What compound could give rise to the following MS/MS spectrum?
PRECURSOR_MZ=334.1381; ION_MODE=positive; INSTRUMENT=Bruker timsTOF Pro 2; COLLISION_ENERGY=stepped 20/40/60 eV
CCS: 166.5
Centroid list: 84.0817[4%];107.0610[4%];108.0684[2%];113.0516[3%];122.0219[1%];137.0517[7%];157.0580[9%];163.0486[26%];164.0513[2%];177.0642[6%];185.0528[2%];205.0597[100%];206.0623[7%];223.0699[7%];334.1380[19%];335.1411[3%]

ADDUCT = [M+H]+
FORMULA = C14H18F3N3O3
SMILES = Cn1ccnc1C(CC(=O)N1CCCCC1C(=O)O)C(F)(F)F
